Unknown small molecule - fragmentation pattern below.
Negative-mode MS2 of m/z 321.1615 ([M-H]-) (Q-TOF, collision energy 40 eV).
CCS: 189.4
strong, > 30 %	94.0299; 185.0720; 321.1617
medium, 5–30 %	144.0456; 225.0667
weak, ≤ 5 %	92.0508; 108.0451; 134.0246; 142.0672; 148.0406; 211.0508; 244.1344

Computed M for [M-H]-: 321.1615 + 1.0073 = 322.1688
Formula: C20H22N2O2, +2.0 ppm, RDBE 11 (one of 28 candidates at 10 ppm).
Top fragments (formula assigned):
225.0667 C13H9N2O2-, loss of C7H12
211.0508 C12H7N2O2-, loss of C8H14
185.0720 C11H9N2O-, loss of C9H12O
144.0456 C9H6NO-, loss of C11H15NO
94.0299 C5H4NO-, loss of C15H17NO
What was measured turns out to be O=C(CC1CCCC2CC12)Nc1cccc(Oc2ccncc2)c1, i.e. C20H22N2O2.
